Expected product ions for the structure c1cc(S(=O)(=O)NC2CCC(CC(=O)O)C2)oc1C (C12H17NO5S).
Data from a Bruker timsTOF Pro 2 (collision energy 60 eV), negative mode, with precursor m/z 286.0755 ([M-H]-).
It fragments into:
63.9630;5%,
77.9658;100%,
80.0271;9%,
81.0352;37%,
82.0295;3%,
124.0764;2%,
142.0861;7%,
160.0076;10%
CCS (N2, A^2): 163.1
